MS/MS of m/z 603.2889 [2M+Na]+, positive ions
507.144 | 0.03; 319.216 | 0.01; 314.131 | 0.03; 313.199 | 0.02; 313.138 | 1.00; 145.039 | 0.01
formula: C13H18N6O2
smiles: CCc1cc(C(=O)N2CC(OC)CC2c2ncn[nH]2)[nH]n1
instrument: Bruker timsTOF Pro 2
collision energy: 20/40/60 eV combined
ccs: 293.4
